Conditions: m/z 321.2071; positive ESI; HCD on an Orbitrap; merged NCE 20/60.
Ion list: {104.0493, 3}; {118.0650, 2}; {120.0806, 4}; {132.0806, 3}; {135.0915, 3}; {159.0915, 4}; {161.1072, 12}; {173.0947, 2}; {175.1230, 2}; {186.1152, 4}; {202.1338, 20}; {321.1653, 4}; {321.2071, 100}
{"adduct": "[M+H]+", "formula": "C20H24N4", "smiles": "c1ccc(N2CCN(c3nc(C4CC4)nc4c3CCC4)CC2)cc1"}
